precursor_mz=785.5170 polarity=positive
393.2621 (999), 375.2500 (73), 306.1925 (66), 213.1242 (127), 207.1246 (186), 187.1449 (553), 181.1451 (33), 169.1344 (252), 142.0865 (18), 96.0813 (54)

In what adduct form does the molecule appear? [2M+H]+. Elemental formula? C19H32N6O3. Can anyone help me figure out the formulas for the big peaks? 393.2621 C19H33N6O3+; 187.1449 C9H19N2O2+; 169.1344 C9H17N2O+. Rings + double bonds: 7. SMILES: N1(C(=O)NC2CCc3nnc(C(C)C)n3C2)CCCC(O)(CC(=O)N(C)C)C1. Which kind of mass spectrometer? Bruker timsTOF Pro 2. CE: 60 eV. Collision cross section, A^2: 279.1.
